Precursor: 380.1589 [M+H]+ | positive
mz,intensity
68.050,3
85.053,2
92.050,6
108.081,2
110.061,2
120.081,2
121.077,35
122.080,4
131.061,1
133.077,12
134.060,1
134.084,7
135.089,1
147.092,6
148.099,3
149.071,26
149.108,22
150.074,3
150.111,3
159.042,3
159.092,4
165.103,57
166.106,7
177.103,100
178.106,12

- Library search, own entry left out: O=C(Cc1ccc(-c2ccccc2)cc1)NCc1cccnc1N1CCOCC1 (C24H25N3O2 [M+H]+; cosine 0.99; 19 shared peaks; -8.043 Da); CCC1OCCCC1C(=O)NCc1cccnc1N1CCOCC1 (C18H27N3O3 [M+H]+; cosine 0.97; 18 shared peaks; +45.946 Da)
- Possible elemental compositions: C16H30ClN3OS2 (-0.7 ppm), C19H20F3N3O2 (+2.3 ppm), C14H21ClF3N7 (+4.5 ppm), C14H21N9O2S (-6.0 ppm); 95 CHNOPSFCl formulas within 10 ppm
- State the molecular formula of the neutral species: C19H20F3N3O2
- Please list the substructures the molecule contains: amide, benzene ring, pyridine, morpholine, trifluoromethyl
- Elucidated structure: O=C(Cc1cccc(C(F)(F)F)c1)NCc1cccnc1N1CCOCC1
- Instrument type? Bruker timsTOF Pro 2
- Energy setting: 40 eV
- CCS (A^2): 181.7
